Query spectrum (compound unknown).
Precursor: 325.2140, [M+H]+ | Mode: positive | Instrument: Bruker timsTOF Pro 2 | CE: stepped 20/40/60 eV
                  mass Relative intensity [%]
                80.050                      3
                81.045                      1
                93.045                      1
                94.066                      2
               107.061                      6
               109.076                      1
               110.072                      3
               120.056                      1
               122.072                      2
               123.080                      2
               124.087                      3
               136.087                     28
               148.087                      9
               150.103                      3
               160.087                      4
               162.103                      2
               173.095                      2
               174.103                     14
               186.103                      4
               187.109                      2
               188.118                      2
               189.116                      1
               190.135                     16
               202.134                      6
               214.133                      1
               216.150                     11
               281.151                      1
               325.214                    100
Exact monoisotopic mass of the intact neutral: 324.2062
Annotated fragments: 216.150 C13H18N3+, 190.135 C11H16N3+, 174.103 C10H12N3+, 148.087 C8H10N3+, 136.087 C7H10N3+
Give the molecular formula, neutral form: C18H24N6
RDBE: 10
In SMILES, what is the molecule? n1c(N2CC(c3nc(C4CC4)n[nH]3)C(C3CC3)C2)ncc(C)c1C
Compound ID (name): 2-[(3R,4R)-3-cyclopropyl-4-(3-cyclopropyl-1H-1,2,4-triazol-5-yl)pyrrolidin-1-yl]-4,5-dimethylpyrimidine
